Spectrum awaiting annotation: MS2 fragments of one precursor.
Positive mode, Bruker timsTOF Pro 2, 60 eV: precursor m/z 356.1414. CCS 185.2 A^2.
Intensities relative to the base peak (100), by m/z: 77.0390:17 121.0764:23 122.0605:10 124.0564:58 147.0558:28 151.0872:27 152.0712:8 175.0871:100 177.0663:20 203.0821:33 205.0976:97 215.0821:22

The [M+H]+ assignment implies a neutral mass of 356.1414 - 1.0073 = 355.1341 Da.
Elemental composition C19H18FN3O3 (+2.5 ppm, RDBE 12), picked from 71 formulas within 10 ppm.
MS2 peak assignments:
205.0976 C11H13N2O2+, loss of C8H6FNO
177.0663 C9H9N2O2+, loss of C10H10FNO
175.0871 C10H11N2O+, loss of C9H8FNO2
147.0558 C8H7N2O+, loss of C11H12FNO2
124.0564 C7H7FN+, loss of C12H12N2O3
122.0605 C7H8NO+, loss of C12H11FN2O2
121.0764 C7H9N2+, loss of C12H10FNO3
77.0390 C6H5+, loss of C13H14FN3O3; phenyl
Which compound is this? 1-(2-fluorophenyl)-5-oxo-N-{5H,7H,8H-pyrano[4,3-b]pyridin-3-yl}pyrrolidine-3-carboxamide, C19H18FN3O3, SMILES O=C(Nc1cnc2c(c1)COCC2)C1CC(=O)N(c2ccccc2F)C1.
Closely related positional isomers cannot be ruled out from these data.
